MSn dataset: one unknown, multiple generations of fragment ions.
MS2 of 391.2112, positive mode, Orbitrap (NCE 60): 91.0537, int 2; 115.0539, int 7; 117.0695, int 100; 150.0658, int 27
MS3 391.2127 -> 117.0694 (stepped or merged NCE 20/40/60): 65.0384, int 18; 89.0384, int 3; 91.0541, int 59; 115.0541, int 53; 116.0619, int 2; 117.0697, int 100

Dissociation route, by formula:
C23H27N4O2+ -(C14H18N4O2)-> C9H9+
adduct	[M+H]+
formula	C23H26N4O2
smiles	C(=O)(N1CCC(COc2ccc3nc(C)cn3n2)CC1)C1(c2ccccc2)CC1
